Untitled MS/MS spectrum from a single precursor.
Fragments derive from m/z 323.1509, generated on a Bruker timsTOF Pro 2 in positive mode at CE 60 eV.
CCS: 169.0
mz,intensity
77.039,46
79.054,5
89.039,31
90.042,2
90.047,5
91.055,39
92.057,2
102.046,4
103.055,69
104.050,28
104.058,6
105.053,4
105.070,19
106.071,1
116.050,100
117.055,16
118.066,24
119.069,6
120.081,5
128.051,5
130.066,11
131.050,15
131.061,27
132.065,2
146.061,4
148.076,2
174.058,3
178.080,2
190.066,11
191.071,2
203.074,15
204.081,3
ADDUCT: [M+H]+
NEUTRAL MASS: 322.1430
PRECURSOR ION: C18H19N4O2+
FRAGMENTS: 116.050 C8H6N+, 103.055 C8H7+, 77.039 C6H5+
DIAGNOSTIC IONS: 91.055 = benzyl/tropylium; 77.039 = phenyl
FORMULA: C18H18N4O2
RDBE: 12
GROUPS: amide, nitrile, urea, benzene ring
SMILES: N#Cc1ccc(CNC(=O)NCCc2cccc(C(N)=O)c2)cc1
